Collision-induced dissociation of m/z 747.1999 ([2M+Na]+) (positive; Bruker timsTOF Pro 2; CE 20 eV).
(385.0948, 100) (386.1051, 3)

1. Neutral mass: 362.1049
2. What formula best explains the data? C16H18N4O4S
3. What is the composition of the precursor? C32H36N8NaO8S2+
4. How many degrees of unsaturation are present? 10
